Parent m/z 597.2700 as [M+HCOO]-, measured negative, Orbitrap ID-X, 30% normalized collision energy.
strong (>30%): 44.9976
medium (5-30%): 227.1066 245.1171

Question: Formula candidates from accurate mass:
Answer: C24H44N2O10S (+0.2 ppm), C27H41ClN4O6 (+0.6 ppm), C32H40O8 (-0.9 ppm), C20H38ClF5N8O2 (-1.5 ppm); 172 CHNOPSFCl formulas within 5 ppm
Question: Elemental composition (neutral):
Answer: C32H40O8
Question: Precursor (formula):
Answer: C33H41O10-
Question: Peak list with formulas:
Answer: 245.1171 C15H17O3-; 44.9976 CHO2-
Question: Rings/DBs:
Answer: 13
Question: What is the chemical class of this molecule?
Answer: Lipids and lipid-like molecules > Prenol lipids
Question: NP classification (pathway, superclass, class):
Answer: Terpenoids / Sesquiterpenoids / Cycloeudesmane sesquiterpenoids
Question: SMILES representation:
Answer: C=C1C(=O)OC2C1CCC(C)(O)C13C=CC(C)(C21)C1(C3)C(=O)OC2C3C(C)=CCC3C(C)(O)CC(OC(C)=O)C21
Question: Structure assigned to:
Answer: Handelin
